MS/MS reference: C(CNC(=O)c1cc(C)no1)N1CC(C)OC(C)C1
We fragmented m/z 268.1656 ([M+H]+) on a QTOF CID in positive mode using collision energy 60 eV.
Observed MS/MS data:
[70.0642, 2] C4H8N+; [72.0441, 14] C3H6NO+; [82.0287, 100] C4H4NO+; [98.0958, 3] C6H12N+
[110.0239, 19] C5H4NO2+
